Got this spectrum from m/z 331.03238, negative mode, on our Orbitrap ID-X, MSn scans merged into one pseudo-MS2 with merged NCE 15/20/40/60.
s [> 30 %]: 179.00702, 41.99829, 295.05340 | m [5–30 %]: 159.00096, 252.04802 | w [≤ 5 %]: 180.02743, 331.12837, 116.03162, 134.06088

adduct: [M+Cl]-
neutral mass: 296.0620
candidate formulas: C7H12F4N2O6 (-0.6 ppm), C13H10F6O (-2.0 ppm), C10H11F3N2O5 (+3.3 ppm); 31 CHNOPSFCl formulas within 5 ppm
formula: C10H11F3N2O5
fragments: 295.05340 C10H10F3N2O5-, 252.04802 C9H9F3NO4-, 159.00096 C5HF2N2O2-, 41.99829 CNO-
class: Pyrimidine 2-deoxyribonucleosides
smiles: O=c1[nH]c(=O)n(C2CC(O)C(CO)O2)cc1C(F)(F)F
name: Trifluridine
